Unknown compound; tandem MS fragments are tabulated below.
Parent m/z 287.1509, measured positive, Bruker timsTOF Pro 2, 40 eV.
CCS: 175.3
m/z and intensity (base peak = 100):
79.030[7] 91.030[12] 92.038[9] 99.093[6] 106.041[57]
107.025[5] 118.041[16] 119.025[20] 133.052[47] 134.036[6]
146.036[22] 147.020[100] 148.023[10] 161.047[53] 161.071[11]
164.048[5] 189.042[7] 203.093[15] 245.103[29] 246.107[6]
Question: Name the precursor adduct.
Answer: [M+H]+
Question: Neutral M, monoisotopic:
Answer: 286.1430
Question: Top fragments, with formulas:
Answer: 245.103 C12H13N4O2+, 161.047 C7H5N4O+, 119.025 C6H3N2O+
Question: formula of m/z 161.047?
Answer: C7H5N4O+
Question: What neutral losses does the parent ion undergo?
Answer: C3H6 (propene) to 245.103
Question: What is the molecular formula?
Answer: C15H18N4O2
Question: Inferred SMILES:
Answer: CCC(C)c1nnc(-c2cnc3onc(C(C)C)c3c2)o1
